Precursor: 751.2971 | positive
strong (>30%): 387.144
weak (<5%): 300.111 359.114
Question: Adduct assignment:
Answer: [2M+Na]+
Question: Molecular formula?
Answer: C20H20N4O3
Question: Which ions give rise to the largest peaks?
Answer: 387.144 C20H20N4NaO3+
Question: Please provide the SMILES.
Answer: COCc1nnc(C23CCC2CCN3C(=O)c2ccc3ccccc3n2)o1
Question: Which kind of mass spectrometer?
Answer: Bruker timsTOF Pro 2
Question: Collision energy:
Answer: stepped 20/40/60 eV
Question: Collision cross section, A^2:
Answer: 271.7
